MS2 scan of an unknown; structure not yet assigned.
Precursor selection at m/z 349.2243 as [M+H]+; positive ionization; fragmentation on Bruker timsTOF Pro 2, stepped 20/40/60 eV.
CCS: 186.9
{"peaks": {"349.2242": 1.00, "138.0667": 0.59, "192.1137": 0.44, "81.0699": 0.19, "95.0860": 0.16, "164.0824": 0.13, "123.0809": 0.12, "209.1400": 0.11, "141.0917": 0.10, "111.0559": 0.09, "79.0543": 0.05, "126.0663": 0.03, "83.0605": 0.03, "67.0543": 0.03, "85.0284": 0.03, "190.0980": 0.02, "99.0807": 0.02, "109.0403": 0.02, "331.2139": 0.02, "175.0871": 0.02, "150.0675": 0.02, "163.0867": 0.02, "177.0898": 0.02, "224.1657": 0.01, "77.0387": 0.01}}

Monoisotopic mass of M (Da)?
348.2161
Ion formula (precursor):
C18H29N4O3+
Annotated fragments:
192.1137 C10H14N3O+; 138.0667 C6H8N3O+; 81.0699 C6H9+
What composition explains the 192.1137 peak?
C10H14N3O+
Name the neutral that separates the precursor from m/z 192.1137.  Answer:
C8H15NO2
MolecularFormula:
C18H28N4O3
Index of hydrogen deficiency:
7
Functional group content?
amide; aniline nitrogen; piperidine
Molecule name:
N-[1-(4-methyl-3-oxo-3,4-dihydropyrazin-2-yl)piperidin-4-yl]-3-(5-methyloxolan-2-yl)propanamide
Write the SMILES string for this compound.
CC1CCC(CCC(=O)NC2CCN(c3nccn(C)c3=O)CC2)O1
